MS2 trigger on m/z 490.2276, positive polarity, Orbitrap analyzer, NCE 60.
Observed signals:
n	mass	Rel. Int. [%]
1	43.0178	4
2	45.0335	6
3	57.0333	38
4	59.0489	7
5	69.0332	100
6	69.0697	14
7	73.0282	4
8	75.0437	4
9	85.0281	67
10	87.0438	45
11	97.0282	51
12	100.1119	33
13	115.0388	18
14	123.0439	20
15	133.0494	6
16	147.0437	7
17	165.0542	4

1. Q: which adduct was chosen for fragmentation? [M+NH4]+
2. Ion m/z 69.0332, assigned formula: C4H5O+
3. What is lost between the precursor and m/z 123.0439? C15H29NO9
4. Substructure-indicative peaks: 69.0697 = prenyl cation
5. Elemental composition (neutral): C22H32O11
6. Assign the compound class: Organooxygen compounds / Carbohydrates and carbohydrate conjugates
7. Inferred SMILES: CC(C)=CCc1cc(OC2OC(COC3OCC(O)(CO)C3O)C(O)C(O)C2O)ccc1O
